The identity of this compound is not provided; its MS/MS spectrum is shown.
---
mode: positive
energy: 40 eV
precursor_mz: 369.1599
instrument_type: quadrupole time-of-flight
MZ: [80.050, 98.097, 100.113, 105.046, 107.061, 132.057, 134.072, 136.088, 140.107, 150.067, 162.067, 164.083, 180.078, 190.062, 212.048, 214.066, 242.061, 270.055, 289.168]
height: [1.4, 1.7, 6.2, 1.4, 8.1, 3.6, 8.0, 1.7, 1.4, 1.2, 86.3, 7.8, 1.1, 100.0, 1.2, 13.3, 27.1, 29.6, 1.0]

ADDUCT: [M+H]+
NEUTRAL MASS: 368.1518
PRECURSOR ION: C16H25N4O4S+
FRAGMENTS: 270.055 C10H12N3O4S+; 242.061 C9H12N3O3S+; 190.062 C9H8N3O2+; 164.083 C8H10N3O+; 162.067 C8H8N3O+; 134.072 C7H8N3+; 107.061 C6H7N2+; 100.113 C6H14N+
FORMULA: C16H24N4O4S
GROUPS: amide; sulfonamide; pyrimidine
SMILES: C=C(C)CN(CC)C(=O)Cn1cnc2c(c1=O)CCN(S(C)(=O)=O)C2
